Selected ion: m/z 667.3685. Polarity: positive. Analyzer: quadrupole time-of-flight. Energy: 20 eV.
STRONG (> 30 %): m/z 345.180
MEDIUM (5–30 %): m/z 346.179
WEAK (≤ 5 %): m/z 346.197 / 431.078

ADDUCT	[2M+Na]+
FORMULA	C17H26N2O4
